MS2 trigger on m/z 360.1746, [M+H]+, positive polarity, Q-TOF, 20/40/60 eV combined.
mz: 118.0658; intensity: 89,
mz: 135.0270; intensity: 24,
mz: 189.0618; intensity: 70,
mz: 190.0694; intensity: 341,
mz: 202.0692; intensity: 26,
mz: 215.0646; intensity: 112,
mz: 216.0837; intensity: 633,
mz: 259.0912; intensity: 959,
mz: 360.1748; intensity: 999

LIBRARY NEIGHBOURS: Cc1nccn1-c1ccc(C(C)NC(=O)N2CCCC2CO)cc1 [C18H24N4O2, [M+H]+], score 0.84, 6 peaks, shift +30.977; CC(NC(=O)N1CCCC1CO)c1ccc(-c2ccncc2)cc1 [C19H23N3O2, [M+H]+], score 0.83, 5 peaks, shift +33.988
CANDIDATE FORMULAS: C16H26FN3O3S (-1.6 ppm), C19H25N3O2S (+1.6 ppm), C14H31FNO4PS (-6.2 ppm); 65 CHNOPSFCl formulas within 10 ppm
FORMULA: C19H25N3O2S
SMILES: Cc1ccc(-c2nc(C)c(C(C)NC(=O)NC3CCOCC3)s2)cc1
